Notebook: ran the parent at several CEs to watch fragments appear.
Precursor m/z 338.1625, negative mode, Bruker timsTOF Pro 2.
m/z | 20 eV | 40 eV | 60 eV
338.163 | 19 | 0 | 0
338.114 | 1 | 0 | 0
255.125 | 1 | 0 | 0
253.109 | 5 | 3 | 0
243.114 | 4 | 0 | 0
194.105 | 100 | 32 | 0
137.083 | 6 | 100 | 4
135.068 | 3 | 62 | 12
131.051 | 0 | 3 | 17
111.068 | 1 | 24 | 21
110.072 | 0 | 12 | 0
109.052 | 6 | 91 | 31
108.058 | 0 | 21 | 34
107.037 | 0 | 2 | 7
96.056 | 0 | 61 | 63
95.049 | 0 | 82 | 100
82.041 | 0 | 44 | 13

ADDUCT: [M-H]-
FRAGMENTS: 194.105 C8H12N5O-, 137.083 C6H9N4-, 135.068 C6H7N4-, 131.051 C9H7O-, 111.068 C4H7N4-, 110.072 C5H8N3-, 109.052 C4H5N4-, 108.058 C5H6N3-
FORMULA: C18H21N5O2
SMILES: c1ccc2c(CN3Cc4nnc(C)n4CC3C(=O)NC)c(C)oc2c1
NAME: N,3-dimethyl-7-[(2-methyl-1-benzofuran-3-yl)methyl]-5H,6H,7H,8H-[1,2,4]triazolo[4,3-a]pyrazine-6-carboxamide
